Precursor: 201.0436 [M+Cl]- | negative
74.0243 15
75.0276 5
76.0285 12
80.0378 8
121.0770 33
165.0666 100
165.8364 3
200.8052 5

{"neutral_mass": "166.0742", "formula": "C8H10N2O2", "precursor_ion": "C8H10ClN2O2-", "smiles": "O=C(O)C1CCn2cncc2C1", "instrument": "Orbitrap ID-X, MSn scans merged into one pseudo-MS2", "collision_energy": "merged NCE 15/20/40/60"}
